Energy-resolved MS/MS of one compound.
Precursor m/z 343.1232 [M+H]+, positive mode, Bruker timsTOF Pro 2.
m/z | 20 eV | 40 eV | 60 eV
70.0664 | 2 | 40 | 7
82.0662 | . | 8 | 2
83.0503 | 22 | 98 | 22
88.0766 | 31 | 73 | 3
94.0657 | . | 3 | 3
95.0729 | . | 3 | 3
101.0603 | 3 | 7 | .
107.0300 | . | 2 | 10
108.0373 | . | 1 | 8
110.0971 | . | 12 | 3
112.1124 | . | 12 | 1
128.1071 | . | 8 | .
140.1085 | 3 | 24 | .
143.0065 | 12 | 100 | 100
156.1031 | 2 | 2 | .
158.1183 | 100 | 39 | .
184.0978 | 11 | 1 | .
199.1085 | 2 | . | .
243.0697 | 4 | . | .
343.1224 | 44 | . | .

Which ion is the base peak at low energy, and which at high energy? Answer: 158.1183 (C8H16NO2+) and 143.0065 (C7H5ClF+), respectively.
{"formula": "C16H20ClFN2O3", "smiles": "CC1CN(C(=O)NCc2ccc(Cl)cc2F)CC2(CCOC2)O1"}
